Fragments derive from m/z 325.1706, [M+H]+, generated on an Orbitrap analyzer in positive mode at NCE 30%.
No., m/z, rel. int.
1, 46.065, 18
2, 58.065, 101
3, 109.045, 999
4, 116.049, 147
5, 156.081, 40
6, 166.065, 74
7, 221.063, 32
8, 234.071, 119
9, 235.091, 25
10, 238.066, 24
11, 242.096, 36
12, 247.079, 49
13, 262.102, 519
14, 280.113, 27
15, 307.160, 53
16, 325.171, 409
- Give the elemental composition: C20H21FN2O
- Structurally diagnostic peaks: 109.045 = fluorobenzyl; 58.065 = dimethyliminium
- Which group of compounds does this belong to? Benzene and substituted derivatives / Phenylbutylamines
- 2D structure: CN(C)CCCC1(c2ccc(F)cc2)OCc2cc(C#N)ccc21
- Can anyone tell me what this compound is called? Escitalopram
